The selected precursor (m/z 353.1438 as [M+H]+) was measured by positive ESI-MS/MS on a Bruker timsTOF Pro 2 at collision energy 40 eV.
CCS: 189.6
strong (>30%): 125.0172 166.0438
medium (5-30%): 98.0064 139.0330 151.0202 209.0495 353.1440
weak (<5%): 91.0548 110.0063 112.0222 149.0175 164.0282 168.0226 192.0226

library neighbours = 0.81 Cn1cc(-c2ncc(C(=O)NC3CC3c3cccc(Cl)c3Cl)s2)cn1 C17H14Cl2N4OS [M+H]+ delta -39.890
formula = C19H20N4OS
precursor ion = C19H21N4OS+
fragments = 209.0495 C8H9N4OS+; 166.0438 C7H8N3S+; 125.0172 C5H5N2S+
groups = amide; benzene ring; pyrazole; thiazole
smiles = Cn1cc(-c2ncc(C(=O)NC3CCCC3c3ccccc3)s2)cn1
name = 2-(1-methyl-1H-pyrazol-4-yl)-N-[(1R,2S)-2-phenylcyclopentyl]-1,3-thiazole-5-carboxamide
